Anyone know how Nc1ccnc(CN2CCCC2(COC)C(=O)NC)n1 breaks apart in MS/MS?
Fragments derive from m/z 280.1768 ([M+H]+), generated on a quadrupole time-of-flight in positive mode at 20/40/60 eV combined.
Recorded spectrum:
(221.1409,100%) [C11H17N4O+]
(98.0608,20%) [C5H8NO+]
(189.1145,19%) [C10H13N4+]
(280.1781,18%) [C13H22N5O2+]
(248.1517,10%) [C12H18N5O+]
(113.0843,7%)
(109.0644,6%) [C7H9O+]
(217.1091,6%) [C11H13N4O+]
(110.0716,5%) [C5H8N3+]
(191.1297,3%) [C10H15N4+]
(96.0564,2%) [C4H6N3+]
